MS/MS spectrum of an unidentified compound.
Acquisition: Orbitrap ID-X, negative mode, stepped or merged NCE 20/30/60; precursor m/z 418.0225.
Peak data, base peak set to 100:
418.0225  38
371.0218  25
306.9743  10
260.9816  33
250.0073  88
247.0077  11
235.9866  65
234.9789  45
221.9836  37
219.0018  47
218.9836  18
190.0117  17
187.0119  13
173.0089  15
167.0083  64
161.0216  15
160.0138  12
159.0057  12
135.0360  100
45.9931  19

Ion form [M-H]-; neutral M computed as 418.0225 + 1.0073 = 419.0298.
Mass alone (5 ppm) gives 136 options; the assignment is C14H9F4N5O4S, error -3.2 ppm, RDBE 11.
Major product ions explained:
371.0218 C14H7F4N4O2S-, loss of HNO2
306.9743 C8H2F3N4O4S-, loss of C6H6FN
190.0117 C7H3F3NO2-, loss of C7H5FN4O2S
187.0119 C7H2F3N2O-, loss of C7H6FN3O3S
167.0083 C7H4FN2S-, loss of C7H4F3N3O4
45.9931 NO2-, loss of C14H8F4N4O2S
Final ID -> [O-][N+](=O)c1cc(C(F)(F)F)cc([N+](=O)[O-])c1NNC(=S)Nc1ccc(F)cc1 | C14H9F4N5O4S
